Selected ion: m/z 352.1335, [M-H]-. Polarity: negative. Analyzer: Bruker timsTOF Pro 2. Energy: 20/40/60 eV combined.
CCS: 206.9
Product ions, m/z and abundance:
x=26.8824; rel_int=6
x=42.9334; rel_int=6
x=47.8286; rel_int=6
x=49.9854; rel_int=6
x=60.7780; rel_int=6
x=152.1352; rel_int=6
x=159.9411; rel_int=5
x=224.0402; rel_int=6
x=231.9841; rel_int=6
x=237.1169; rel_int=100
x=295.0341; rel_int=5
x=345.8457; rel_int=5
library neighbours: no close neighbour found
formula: C16H23N3O4S
rdbe: 7
name: 3-methoxy-N-[(1r,3r)-3-[(1RS,2RS)-2-hydroxycyclohexaneamido]cyclobutyl]-1,2-thiazole-5-carboxamide
smiles: COc1cc(C(=O)NC2CC(NC(=O)C3CCCCC3O)C2)sn1
